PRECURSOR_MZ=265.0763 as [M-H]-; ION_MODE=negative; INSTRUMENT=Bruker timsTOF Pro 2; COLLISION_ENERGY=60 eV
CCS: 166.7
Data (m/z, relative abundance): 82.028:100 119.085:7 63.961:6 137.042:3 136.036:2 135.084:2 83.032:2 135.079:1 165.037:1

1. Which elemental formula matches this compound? C11H14N4O2S
2. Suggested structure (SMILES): Cc1cc(C)c(S(=O)(=O)Nc2ncn[nH]2)c(C)c1
